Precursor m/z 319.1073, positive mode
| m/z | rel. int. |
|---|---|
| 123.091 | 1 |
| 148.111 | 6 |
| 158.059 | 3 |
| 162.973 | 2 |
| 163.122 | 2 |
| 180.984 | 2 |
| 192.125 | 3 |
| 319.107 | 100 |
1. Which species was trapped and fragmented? [M+H]+
2. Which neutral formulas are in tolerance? C12H24Cl2O5 (-0.2 ppm), C19H14N2O3 (-1.3 ppm), C11H16ClFN6O2 (-2.2 ppm); 36 CHNOPSFCl formulas within 5 ppm
3. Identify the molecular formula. C19H14N2O3
4. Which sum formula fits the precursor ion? C19H15N2O3+
5. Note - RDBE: 14
6. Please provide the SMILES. O=C(NCc1ccc(-c2ccco2)nc1)c1cc2ccccc2o1
7. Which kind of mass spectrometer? Orbitrap ID-X
8. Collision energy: NCE 20
